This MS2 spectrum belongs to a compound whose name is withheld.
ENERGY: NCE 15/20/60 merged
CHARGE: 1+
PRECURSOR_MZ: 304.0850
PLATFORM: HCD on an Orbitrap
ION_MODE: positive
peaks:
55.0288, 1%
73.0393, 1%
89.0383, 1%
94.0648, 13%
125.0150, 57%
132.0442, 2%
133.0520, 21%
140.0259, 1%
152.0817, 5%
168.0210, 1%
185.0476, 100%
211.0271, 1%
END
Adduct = [M+H]+
Formula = C15H14ClN3O2
Smiles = O=C(Cc1ccccc1Cl)NNC(=O)Nc1ccccc1
